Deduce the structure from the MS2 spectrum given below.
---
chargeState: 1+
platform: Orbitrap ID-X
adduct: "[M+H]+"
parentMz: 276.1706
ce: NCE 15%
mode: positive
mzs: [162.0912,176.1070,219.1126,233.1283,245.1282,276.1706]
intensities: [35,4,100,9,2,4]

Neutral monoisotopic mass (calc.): 275.1634
State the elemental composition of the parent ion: C15H22N3O2+
Peak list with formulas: 233.1283 C13H17N2O2+, 219.1126 C12H15N2O2+, 162.0912 C10H12NO+
Any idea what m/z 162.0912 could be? C10H12NO+
What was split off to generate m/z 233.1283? C2H5N
Suggest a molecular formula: C15H21N3O2
Anyone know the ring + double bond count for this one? 7
Which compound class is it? Indoles and derivatives / Pyrroloindoles
Pathway, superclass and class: Alkaloids / Tryptophan alkaloids / Pyrroloindole alkaloids
Moieties: tertiary amine; aniline nitrogen; carbamate; benzene ring; pyrrolidine
Structure, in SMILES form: CNC(=O)Oc1ccc2c(c1)C1(C)CCN(C)C1N2C
Exam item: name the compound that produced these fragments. physostigmine
